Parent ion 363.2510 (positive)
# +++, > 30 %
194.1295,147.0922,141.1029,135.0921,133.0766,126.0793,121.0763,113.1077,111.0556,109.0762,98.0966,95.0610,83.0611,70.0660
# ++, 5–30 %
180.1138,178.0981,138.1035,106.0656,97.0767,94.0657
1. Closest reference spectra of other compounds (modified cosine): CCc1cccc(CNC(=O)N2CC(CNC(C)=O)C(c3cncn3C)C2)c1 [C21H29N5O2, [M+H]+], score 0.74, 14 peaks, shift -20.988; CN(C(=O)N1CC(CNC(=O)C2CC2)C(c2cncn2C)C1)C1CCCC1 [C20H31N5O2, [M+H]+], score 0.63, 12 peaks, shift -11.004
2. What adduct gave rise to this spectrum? [M+H]+
3. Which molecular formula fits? C18H30N6O2
4. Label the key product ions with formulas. 135.0921 C8H11N2+, 133.0766 C8H9N2+, 111.0556 C5H7N2O+
5. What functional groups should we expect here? amide; tertiary amine; urea; pyrrolidine; imidazole
6. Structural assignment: CC(=O)NCC1CN(C(=O)NCC2(N(C)C)CC2)CC1c1cncn1C
7. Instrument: Bruker timsTOF Pro 2
8. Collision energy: 60 eV
9. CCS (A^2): 189.8
